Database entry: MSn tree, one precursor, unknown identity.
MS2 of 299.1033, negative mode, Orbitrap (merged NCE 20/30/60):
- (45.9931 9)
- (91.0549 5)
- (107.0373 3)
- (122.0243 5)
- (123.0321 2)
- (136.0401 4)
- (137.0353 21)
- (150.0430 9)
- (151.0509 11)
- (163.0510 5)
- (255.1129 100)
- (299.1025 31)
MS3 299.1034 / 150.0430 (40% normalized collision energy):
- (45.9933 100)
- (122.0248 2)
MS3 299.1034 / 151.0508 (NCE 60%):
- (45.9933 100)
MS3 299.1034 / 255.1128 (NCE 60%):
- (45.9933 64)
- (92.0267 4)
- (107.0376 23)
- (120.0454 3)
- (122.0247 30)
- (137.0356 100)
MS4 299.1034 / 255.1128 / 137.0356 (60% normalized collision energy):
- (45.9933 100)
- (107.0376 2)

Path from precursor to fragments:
C16H15N2O4-, minus C9H9O2 gives C7H6N2O2-
C16H15N2O4-, minus C9H8O2 gives C7H7N2O2-
C16H15N2O4-, minus CO2 gives C15H15N2O2-, minus C9H10 gives C6H5N2O2-
Q: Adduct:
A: [M-H]-
Q: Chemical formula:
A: C16H16N2O4
Q: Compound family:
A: Benzene and substituted derivatives / Benzoic acids and derivatives
Q: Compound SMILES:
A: O=C(O)c1cc([N+](=O)[O-])ccc1NCCCc1ccccc1
Q: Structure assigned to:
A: NPPB
